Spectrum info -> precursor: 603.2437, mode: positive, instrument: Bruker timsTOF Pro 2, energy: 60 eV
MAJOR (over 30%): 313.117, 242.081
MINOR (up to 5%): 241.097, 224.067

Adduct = [2M+Na]+
Formula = C15H18N2O4
Precursor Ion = C30H36N4NaO8+
Groups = carboxylic acid; amide; lactam; benzene ring
Smiles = CC(NC(=O)Cc1ccc(N2CCCC2=O)cc1)C(=O)O
Name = (2S)-2-{2-[4-(2-oxopyrrolidin-1-yl)phenyl]acetamido}propanoic acid
